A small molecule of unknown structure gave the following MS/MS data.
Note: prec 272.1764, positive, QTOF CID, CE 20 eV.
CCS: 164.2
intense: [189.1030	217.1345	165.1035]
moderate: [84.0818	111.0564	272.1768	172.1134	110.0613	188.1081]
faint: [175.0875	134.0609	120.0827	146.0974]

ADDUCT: [M+H]+
PRECURSOR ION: C16H22N3O+
DIAGNOSTIC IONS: 84.0818 = tetrahydropyridinium (piperidine type)
FORMULA: C16H21N3O
NAME: 4-[(3-methylphenyl)amino]-N-(prop-2-yn-1-yl)piperidine-1-carboxamide
SMILES: N(c1cccc(C)c1)C1CCN(C(=O)NCC#C)CC1
